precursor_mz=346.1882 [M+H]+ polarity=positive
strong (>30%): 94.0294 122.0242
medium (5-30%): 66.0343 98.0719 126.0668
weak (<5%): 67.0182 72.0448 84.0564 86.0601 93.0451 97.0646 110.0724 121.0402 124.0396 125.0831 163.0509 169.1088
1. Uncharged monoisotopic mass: 345.1801
2. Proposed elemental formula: C17H23N5O3
3. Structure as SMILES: Cc1n[nH]c(C2CN(C(=O)c3cccnc3OCC(C)C)CCO2)n1
4. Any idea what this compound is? 2-(3-methyl-1H-1,2,4-triazol-5-yl)-4-[2-(2-methylpropoxy)pyridine-3-carbonyl]morpholine
5. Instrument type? Bruker timsTOF Pro 2
6. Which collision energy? 60 eV
7. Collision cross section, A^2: 179.8
